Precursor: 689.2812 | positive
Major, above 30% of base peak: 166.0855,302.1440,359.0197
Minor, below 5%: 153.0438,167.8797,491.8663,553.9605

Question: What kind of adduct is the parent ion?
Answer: [2M+H]+
Question: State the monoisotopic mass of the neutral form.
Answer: 344.1372
Question: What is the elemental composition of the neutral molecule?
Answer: C18H20N2O5
Question: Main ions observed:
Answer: 166.0855 C9H12NO2+
Question: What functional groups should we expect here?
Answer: carboxylic acid; amide; benzene ring
Question: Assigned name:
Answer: 2-(3-{[4-(3-methyl-1,2-oxazol-5-yl)oxan-4-yl]carbamoyl}phenyl)acetic acid
Question: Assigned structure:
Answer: Cc1cc(C2(NC(=O)c3cccc(CC(=O)O)c3)CCOCC2)on1
Question: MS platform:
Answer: Bruker timsTOF Pro 2
Question: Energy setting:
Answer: 40 eV
Question: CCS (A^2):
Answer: 233.5
